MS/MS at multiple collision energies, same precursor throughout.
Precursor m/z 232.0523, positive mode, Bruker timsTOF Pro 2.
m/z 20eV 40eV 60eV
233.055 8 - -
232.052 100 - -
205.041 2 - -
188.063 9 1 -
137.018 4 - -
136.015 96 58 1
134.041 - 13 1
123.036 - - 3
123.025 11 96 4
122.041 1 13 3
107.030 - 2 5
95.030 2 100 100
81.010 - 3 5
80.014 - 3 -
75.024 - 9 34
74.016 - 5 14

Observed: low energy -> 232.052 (C11H7FN3O2+) base peak; high energy -> 95.030 (C6H4F+) base peak.
Determine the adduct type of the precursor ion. [M+H-CH3OH]+. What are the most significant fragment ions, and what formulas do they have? 136.015 C5H2N3O2+, 123.025 C7H4FO+, 122.041 C7H5FN+, 95.030 C6H4F+. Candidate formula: C12H10FN3O3. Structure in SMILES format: COC(=O)c1n[nH]cc1NC(=O)c1cccc(F)c1.
